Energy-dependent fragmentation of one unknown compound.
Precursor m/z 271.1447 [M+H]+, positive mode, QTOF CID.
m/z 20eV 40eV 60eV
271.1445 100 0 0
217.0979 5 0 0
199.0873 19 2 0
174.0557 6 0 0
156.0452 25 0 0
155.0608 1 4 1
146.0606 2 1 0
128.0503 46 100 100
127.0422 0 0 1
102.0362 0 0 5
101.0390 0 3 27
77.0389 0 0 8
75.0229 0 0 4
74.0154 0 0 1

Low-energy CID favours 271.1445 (C16H19N2O2+), whereas high-energy CID favours 128.0503 (C9H6N+).
FRAGMENTS: 199.0873 C12H11N2O+, 156.0452 C10H6NO+, 128.0503 C9H6N+
FORMULA: C16H18N2O2
SMILES: CCC1COCCN1C(=O)c1nccc2ccccc12
NAME: 1-(3-ethylmorpholine-4-carbonyl)isoquinoline
